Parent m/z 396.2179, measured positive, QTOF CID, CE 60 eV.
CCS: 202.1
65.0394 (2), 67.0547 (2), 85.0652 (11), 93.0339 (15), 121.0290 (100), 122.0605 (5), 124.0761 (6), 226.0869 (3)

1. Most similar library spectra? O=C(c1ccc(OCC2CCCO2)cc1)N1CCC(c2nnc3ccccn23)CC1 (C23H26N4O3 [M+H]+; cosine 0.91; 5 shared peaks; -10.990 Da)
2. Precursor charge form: [M+H]+
3. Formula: C24H29NO4
4. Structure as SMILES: COc1ccc(N(C(=O)c2ccc(OCC3CCCO3)cc2)C(C)C2CC2)cc1
